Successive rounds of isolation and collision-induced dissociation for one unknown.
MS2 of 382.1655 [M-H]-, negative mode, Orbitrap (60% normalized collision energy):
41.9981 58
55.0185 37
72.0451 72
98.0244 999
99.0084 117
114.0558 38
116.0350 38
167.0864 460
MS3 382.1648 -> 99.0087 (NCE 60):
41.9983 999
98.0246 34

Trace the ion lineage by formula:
C22H24NO5- -(C18H21NO2)-> C4H3O3-
1. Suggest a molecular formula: C22H25NO5
2. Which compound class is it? Biphenyls and derivatives
3. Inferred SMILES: CC(CC(Cc1ccc(-c2ccccc2)cc1)NC(=O)CCC(=O)O)C(=O)O
4. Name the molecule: Sacubitrilat
